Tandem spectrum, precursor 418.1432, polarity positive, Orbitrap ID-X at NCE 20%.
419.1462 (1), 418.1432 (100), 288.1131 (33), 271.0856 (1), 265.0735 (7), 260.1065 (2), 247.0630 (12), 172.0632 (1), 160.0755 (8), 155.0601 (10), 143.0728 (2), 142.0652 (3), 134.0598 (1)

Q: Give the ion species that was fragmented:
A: [M+H]+
Q: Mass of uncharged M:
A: 417.1356
Q: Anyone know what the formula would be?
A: C23H20ClN5O
Q: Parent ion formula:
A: C23H21ClN5O+
Q: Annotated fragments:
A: 288.1131 C18H14N3O+, 247.0630 C13H12ClN2O+, 155.0601 C10H7N2+
Q: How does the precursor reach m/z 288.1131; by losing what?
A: C5H7ClN2
Q: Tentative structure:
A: Cc1nn(Cc2cccc(C(=O)NN=Cc3cccc4cccnc34)c2)c(C)c1Cl
